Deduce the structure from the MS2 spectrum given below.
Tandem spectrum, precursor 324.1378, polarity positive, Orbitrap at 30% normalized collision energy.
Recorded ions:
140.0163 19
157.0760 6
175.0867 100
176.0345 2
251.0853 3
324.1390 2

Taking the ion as [M+H]+, the neutral mass is 324.1378 - 1.0073 = 323.1305 Da.
Mass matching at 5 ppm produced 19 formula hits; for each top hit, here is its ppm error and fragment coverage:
C13H15F2N7O -0.3 ppm, 84%
C15H21N3O3S +0.5 ppm, 100%
C9H22N7O2PS +3.7 ppm, 100%
Rather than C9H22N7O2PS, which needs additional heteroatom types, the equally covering C15H21N3O3S is selected (+0.5 ppm, RDBE 7).
Candidate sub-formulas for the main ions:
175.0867 C10H11N2O+, loss of C5H11NO2S
157.0760 C10H9N2+, loss of C5H13NO3S
Portions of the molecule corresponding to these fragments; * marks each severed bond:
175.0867 *C(=O)c1cccnc1N1CCCC1
With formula C15H21N3O3S, the structure that explains the spectrum is CS(=O)(=O)C1CCN(C(=O)c2cccnc2N2CCCC2)C1.
